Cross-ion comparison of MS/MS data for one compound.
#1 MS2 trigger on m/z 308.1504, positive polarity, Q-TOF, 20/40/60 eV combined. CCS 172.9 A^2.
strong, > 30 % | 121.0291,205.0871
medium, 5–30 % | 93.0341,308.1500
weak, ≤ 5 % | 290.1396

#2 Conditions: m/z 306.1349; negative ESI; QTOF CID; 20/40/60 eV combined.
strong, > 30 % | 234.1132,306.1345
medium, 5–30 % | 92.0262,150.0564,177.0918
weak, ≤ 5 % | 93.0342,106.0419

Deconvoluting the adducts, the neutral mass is 307.1431 from 308.1504 as [M+H]+, 307.1422 from 306.1349 as [M-H]-.
Assigned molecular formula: C16H21NO5. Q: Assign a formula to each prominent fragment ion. from the [M-H]- precursor, 234.1132 C13H16NO3-, 177.0918 C11H13O2-, 150.0564 C8H8NO2-, 93.0342 C6H5O-, 92.0262 C6H4O-. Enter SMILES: c1(C(=O)N(C)CCC(=O)O)cccc(OCC2CCCO2)c1.
